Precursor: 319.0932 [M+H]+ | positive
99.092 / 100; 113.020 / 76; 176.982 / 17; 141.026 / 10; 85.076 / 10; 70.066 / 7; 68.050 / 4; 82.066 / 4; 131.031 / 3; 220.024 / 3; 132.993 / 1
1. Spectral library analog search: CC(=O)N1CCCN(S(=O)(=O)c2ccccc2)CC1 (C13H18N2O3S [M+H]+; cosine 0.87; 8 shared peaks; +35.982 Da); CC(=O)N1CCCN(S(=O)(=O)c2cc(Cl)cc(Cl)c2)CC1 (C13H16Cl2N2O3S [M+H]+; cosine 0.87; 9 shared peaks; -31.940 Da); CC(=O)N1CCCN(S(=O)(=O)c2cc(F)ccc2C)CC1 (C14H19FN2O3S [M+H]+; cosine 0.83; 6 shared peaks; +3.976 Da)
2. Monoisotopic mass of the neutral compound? 318.0850
3. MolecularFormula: C13H16F2N2O3S
4. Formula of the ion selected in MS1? C13H17F2N2O3S+
5. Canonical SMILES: CC(=O)N1CCCN(S(=O)(=O)c2cc(F)cc(F)c2)CC1
6. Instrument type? Bruker timsTOF Pro 2
7. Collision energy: 60 eV
8. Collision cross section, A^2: 164.4
